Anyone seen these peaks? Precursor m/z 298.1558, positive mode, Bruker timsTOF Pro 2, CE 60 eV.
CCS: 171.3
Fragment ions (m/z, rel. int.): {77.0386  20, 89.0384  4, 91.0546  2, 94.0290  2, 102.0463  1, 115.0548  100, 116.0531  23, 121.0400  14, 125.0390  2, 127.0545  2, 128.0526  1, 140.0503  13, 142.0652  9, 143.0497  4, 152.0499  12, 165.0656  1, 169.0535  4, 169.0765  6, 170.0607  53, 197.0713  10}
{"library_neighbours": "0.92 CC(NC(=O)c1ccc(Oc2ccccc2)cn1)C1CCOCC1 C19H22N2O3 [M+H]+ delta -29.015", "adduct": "[M+H]+", "formula": "C17H19N3O2", "fragments": "170.0607 C11H8NO+; 121.0400 C6H5N2O+; 77.0386 C6H5+", "name": "3-methyl-1-(4-phenoxypyridine-2-carbonyl)piperazine", "smiles": "CC1CN(C(=O)c2cc(Oc3ccccc3)ccn2)CCN1"}
